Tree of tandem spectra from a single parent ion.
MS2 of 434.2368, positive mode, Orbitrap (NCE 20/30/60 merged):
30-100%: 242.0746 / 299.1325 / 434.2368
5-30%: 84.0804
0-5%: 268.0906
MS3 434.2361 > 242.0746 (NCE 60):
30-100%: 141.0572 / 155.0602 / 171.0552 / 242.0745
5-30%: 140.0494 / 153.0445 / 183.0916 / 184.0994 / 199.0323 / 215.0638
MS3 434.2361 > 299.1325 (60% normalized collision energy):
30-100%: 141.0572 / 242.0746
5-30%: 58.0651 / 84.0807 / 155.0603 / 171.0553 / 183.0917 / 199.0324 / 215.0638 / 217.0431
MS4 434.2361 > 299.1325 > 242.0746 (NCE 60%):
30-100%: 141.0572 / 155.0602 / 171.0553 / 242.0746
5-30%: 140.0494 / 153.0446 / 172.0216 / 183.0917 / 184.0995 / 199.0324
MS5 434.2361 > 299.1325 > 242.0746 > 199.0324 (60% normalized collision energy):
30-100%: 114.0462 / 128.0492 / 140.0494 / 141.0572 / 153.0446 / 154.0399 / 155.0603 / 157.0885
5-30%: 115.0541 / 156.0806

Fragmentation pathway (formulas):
C25H32N5S+ -(C12H20N2)-> C13H12N3S+
C25H32N5S+ -(C9H13N)-> C16H19N4S+ -(C3H7N)-> C13H12N3S+ -(C2H5N)-> C11H7N2S+
Adduct	[M+H]+
Formula	C25H31N5S
Smiles	Cc1cccc(CCNC(=S)Nc2ccc3nc(N4CCN(C)CC4)cc(C)c3c2)c1
Name	3-[4-METHYL-2-(4-METHYLPIPERAZIN-1-YL)QUINOLIN-6-YL]-1-[2-(3-METHYLPHENYL)ETHYL]THIOUREA
